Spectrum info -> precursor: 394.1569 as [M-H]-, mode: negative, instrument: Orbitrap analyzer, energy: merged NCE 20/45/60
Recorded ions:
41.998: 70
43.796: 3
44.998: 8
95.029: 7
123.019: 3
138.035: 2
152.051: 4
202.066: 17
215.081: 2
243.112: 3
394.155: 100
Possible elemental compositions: C22H22FN3O3 (-0.9 ppm), C17H23ClFN7O (+1.3 ppm), C24H26ClNO2 (-2.6 ppm); 48 CHNOPSFCl formulas within 5 ppm
What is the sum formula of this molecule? C22H22FN3O3
Compute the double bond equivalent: 13
What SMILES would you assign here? Cc1ccc(CN2C(=O)NC3(CCCN(C(=O)c4cccc(F)c4)C3)C2=O)cc1
